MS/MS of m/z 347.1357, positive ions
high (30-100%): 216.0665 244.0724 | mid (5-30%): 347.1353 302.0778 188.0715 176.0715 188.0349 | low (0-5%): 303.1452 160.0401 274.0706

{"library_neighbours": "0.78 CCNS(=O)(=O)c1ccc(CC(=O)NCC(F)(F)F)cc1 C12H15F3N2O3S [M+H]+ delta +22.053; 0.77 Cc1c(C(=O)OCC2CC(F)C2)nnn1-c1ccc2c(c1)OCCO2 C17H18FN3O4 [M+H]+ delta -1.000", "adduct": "[M+H]+", "formula": "C16H18N4O5", "smiles": "Cc1c(C(=O)OCC(=O)N(C)C)nnn1-c1ccc2c(c1)OCCO2", "instrument": "Bruker timsTOF Pro 2", "collision_energy": "20 eV", "ccs": "182.5"}
